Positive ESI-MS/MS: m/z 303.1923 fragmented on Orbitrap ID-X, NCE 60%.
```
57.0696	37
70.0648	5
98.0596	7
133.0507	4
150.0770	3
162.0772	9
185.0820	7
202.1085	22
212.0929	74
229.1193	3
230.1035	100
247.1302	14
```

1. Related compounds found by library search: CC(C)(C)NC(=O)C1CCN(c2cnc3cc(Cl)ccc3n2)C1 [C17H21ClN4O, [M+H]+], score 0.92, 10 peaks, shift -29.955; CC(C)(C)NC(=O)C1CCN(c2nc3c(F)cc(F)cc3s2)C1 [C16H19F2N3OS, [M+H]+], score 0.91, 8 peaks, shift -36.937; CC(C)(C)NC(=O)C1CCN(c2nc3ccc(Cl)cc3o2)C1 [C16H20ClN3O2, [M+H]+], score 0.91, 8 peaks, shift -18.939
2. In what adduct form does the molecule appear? [M+H]+
3. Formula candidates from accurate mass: C20H24F2 (+1.4 ppm), C15H22N6O (-1.6 ppm), C7H24ClFN10 (-2.6 ppm), C10H22F4N6 (+2.7 ppm); 7 CHNOPSFCl formulas within 5 ppm
4. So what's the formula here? C15H22N6O
5. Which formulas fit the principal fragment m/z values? 247.1302 C11H15N6O+, 230.1035 C11H12N5O+, 212.0929 C11H10N5+, 202.1085 C10H12N5+, 57.0696 C4H9+
6. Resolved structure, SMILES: n1(C)ncc2c(N3CCC(C(=O)NC(C)(C)C)C3)ncnc21
7. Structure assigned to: N-tert-butyl-1-{1-methyl-1H-pyrazolo[3,4-d]pyrimidin-4-yl}pyrrolidine-3-carboxamide
